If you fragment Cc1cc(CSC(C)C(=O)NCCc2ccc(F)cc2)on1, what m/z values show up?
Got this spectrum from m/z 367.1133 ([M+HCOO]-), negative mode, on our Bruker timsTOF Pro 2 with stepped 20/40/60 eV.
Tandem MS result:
72.045   24; 86.990   96; 112.041   56; 115.023   158; 122.061   30; 127.010   22; 128.018   405; 219.070   48; 234.093   333; 280.081   85; 287.121   40; 321.107   999
CCS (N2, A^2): 184.4
